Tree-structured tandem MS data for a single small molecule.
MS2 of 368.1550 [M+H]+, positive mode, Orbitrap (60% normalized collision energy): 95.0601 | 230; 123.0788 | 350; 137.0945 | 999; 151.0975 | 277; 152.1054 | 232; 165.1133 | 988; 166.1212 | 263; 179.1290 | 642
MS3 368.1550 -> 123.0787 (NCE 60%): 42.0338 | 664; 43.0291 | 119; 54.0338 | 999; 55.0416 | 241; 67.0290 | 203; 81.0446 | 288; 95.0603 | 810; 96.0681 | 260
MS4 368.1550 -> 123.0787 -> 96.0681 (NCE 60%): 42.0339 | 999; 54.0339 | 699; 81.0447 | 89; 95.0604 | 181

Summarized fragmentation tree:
C16H23FN5O2S+ -(C10H14FN2O2S)-> C6H9N3+ -(CHN)-> C5H8N2+
Q: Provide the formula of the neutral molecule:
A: C16H22FN5O2S
Q: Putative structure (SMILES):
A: Cc1nc(NCCNS(=O)(=O)c2cc(F)ccc2C)cc(N(C)C)n1
